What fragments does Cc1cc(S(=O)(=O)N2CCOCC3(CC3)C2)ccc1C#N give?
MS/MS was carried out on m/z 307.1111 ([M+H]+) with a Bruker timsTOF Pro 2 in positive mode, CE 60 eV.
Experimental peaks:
116.050 44 C8H6N+
98.060 27 C5H8NO+
96.081 27 C6H10N+
90.034 4
89.039 100 C7H5+
82.066 7 C5H8N+
81.058 7 C5H7N+
80.050 5 C5H6N+
68.050 8 C4H6N+
67.056 8 C5H7+
CCS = 170.7
